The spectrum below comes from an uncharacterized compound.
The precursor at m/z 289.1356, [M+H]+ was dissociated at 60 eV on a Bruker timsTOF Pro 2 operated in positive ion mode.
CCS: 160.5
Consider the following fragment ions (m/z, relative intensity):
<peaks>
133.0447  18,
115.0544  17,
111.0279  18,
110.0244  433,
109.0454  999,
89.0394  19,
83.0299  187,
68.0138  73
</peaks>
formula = C16H17FN2O2
smiles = Cc1ocnc1C(=O)NC1CCC(c2cccc(F)c2)C1
